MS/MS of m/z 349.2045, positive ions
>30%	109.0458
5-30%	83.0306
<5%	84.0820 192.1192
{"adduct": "[M+H]+", "formula": "C18H25FN4O2", "fragments": "109.0458 C7H6F+", "diagnostic_ions": "109.0458 = fluorobenzyl", "smiles": "NC(=O)N1CCC(NC(=O)C2CCCCN2Cc2ccc(F)cc2)C1", "name": "N-(1-carbamoylpyrrolidin-3-yl)-1-[(4-fluorophenyl)methyl]piperidine-2-carboxamide", "instrument": "Bruker timsTOF Pro 2", "collision_energy": "60 eV", "ccs": "183.0"}
